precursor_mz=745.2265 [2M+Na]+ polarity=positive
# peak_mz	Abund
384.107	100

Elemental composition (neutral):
C19H15N5O3
Annotate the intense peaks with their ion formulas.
384.107 C19H15N5NaO3+
What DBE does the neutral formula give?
15
MS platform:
Bruker timsTOF Pro 2
Which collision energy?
20/40/60 eV combined
CCS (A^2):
260.4
